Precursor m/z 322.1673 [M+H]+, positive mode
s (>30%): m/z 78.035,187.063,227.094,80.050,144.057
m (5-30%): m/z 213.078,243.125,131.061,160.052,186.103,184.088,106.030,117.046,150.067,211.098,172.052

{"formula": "C18H19N5O", "fragments": "243.125 C13H15N4O+; 227.094 C12H11N4O+; 187.063 C9H7N4O+; 186.103 C11H12N3+; 184.088 C11H10N3+; 144.057 C8H6N3+; 80.050 C5H6N+; 78.035 C5H4N+", "rdbe": "12", "name": "N-[3-tert-butyl-1-(pyridin-2-yl)-1H-pyrazol-5-yl]pyridine-4-carboxamide", "smiles": "CC(C)(C)c1cc(NC(=O)c2ccncc2)n(-c2ccccn2)n1", "instrument": "Bruker timsTOF Pro 2", "collision_energy": "60 eV", "ccs": "190.7"}
